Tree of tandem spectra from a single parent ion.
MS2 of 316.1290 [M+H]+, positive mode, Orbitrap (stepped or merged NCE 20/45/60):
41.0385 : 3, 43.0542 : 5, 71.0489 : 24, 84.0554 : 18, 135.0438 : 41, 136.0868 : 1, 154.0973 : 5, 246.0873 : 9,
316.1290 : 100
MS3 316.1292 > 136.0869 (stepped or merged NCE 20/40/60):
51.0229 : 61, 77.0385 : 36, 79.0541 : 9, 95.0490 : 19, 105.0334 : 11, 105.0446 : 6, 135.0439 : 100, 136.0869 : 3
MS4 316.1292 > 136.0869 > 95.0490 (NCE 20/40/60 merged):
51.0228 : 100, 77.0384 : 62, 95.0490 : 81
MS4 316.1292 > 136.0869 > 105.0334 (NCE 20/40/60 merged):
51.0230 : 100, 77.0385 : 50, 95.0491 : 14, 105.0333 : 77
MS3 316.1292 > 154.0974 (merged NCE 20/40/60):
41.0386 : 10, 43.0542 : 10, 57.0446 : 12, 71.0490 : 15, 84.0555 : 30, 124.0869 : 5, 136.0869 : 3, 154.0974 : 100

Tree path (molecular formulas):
C16H18N3O4+ -(C9H8O4)-> C7H10N3+
C16H18N3O4+ -(C9H6O3)-> C7H12N3O+
Q: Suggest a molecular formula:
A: C16H17N3O4
Q: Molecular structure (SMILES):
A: c1c(CC(=O)Nc2cnn(C3CCOC3)c2)ccc2c1OCO2
